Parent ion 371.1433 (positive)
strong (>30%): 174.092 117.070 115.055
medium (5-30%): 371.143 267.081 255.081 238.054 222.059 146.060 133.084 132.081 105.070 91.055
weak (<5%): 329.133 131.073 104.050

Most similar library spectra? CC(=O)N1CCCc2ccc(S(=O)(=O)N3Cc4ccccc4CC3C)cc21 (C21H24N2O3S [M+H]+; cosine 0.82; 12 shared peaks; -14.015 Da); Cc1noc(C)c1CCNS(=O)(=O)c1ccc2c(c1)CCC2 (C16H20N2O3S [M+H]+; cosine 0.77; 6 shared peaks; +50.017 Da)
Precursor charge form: [M+H]+
Which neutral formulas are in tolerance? C20H22N2O3S (+2.5 ppm), C17H26ClF3OS (+4.1 ppm), C16H28ClFO4S (-5.6 ppm); 102 CHNOPSFCl formulas within 10 ppm
Which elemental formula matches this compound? C20H22N2O3S
Motif-indicating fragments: 91.055 = benzyl/tropylium
Predicted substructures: amide, sulfonamide, benzene ring
Structural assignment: CC(=O)N1CCCc2ccc(S(=O)(=O)NCC3Cc4ccccc43)cc21
Instrument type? Bruker timsTOF Pro 2
Collision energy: stepped 20/40/60 eV
Collision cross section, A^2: 188.7
